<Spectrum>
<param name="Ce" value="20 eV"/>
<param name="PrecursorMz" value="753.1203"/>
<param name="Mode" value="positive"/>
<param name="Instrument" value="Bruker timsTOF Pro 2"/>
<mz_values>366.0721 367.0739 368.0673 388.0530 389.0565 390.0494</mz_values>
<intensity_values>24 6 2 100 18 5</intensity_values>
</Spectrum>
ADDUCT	[2M+Na]+
FORMULA	C16H13F2N3O3S
